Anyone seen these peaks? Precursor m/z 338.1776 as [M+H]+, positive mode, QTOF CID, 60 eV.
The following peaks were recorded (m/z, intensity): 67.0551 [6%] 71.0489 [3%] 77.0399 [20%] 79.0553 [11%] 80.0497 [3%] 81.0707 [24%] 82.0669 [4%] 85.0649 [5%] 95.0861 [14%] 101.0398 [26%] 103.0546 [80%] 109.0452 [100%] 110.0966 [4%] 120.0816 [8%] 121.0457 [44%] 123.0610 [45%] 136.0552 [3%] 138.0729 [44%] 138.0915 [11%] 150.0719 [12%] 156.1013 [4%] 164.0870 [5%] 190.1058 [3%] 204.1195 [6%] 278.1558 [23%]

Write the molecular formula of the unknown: C18H24FNO4
Which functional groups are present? carboxylic acid, amide, methoxy, benzene ring, piperidine, aryl fluoride
Best-matching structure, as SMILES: c1ccc(C(C)(OC)C(=O)N2CCC(CCC(=O)O)CC2)c(F)c1
